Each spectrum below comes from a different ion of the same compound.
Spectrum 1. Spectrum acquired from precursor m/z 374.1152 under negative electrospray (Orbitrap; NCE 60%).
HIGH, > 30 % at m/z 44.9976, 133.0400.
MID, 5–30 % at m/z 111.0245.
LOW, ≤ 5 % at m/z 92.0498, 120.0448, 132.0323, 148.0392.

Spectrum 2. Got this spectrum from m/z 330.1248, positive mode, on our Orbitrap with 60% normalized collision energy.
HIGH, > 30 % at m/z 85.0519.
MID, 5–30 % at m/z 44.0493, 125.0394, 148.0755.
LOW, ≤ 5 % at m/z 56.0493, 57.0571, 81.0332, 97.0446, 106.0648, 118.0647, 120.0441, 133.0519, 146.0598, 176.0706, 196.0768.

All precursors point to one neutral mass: 329.1170 from 374.1152 as [M+HCOO]-; 329.1175 from 330.1248 as [M+H]+.
Give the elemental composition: C17H16FN3O3. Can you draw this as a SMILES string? O=C(COc1ccccc1F)NCCn1cc(-c2ccoc2)cn1.
